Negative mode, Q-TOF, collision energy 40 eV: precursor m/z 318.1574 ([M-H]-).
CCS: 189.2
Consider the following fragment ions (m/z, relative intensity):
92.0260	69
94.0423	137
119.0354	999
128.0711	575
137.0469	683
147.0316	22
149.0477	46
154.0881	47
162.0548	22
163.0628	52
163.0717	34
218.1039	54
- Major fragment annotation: 218.1039 C10H12N5O-; 163.0628 C7H7N4O-; 154.0881 C8H12NO2-; 137.0469 C5H5N4O-; 128.0711 C6H10NO2-; 119.0354 C5H3N4-; 94.0423 C4H4N3-; 92.0260 C4H2N3-
- Propose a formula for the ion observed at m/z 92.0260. C4H2N3-
- What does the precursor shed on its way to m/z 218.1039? C5H8O2
- Formula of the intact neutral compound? C15H21N5O3
- Anyone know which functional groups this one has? carboxylic acid; amide; tertiary amine
- Compound: 2-{[3-(3-aminopyrazine-2-amido)cyclobutyl](cyclopropylmethyl)amino}acetic acid
- Give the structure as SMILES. Nc1nccnc1C(=O)NC1CC(N(CC(=O)O)CC2CC2)C1
